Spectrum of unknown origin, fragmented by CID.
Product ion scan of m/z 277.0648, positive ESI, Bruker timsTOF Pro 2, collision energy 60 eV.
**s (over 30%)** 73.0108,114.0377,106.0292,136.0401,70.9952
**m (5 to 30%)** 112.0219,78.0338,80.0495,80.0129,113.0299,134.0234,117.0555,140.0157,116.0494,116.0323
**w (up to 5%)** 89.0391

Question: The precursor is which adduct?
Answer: [M+H]+
Question: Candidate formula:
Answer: C13H12N2O3S
Question: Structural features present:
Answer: amide, benzene ring, thiazole
Question: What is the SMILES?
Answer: Cc1nc(C)c(C(=O)Nc2ccc3c(c2)OCO3)s1
